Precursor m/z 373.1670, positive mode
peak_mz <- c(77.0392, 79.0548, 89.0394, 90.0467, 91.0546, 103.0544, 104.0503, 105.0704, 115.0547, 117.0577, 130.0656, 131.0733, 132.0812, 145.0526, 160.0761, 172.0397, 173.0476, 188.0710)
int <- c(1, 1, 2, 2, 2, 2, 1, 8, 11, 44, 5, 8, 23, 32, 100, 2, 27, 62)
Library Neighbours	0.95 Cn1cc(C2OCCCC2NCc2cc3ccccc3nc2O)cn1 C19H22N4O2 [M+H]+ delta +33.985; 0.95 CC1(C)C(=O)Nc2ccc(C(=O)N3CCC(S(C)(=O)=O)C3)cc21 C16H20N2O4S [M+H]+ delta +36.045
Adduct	[M+H]+
Candidate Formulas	C16H25ClF4N2O (+1.5 ppm), C21H25ClN2O2 (-2.0 ppm), C14H22ClFN8O (+2.2 ppm), C22H20N4O2 (+2.9 ppm), C16H31Cl2FN2S (+7.6 ppm); 82 CHNOPSFCl formulas within 10 ppm
Formula	C22H20N4O2
Smiles	CC1(C)C(=O)Nc2ccc(C(=O)NCc3ncc(-c4ccccc4)cn3)cc21
Instrument	Bruker timsTOF Pro 2
Collision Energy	60 eV
Ccs	203.2
